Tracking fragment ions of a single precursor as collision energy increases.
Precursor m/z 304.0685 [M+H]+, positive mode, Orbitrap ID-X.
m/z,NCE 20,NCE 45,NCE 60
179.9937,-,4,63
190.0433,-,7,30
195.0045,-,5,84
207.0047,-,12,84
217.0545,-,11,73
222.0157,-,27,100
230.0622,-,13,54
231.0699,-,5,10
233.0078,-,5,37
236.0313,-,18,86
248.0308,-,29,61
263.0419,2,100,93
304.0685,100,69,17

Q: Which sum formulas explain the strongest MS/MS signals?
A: 190.0433 C9H8N3S+
Q: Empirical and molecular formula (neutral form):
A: C13H13N5S2
Q: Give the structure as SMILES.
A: CNc1nc(-c2cccc(-c3csc(NC)n3)n2)cs1
